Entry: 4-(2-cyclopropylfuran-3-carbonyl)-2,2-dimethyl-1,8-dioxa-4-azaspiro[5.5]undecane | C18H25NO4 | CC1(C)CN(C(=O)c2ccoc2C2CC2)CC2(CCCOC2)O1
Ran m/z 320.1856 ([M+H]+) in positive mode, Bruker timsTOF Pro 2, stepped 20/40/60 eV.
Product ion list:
s [> 30 %]:
77.0385 [C6H5+]	79.0542 [C6H7+]	97.0652 [C6H9O+]	107.0496 [C7H7O+]	135.0446 [C8H7O2+]	320.1865 [C18H26NO4+]
m [5–30 %]:
84.0807 [C5H10N+]	142.0867 [C7H12NO2+]	150.1283 [C10H16N+]	168.1387 [C10H18NO+]	302.1752 [C18H24NO3+]
w [≤ 5 %]:
91.0547 [C7H7+]	109.0288 [C6H5O2+]	137.0572	163.1124	212.1290 [C11H18NO3+]
CCS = 172.9
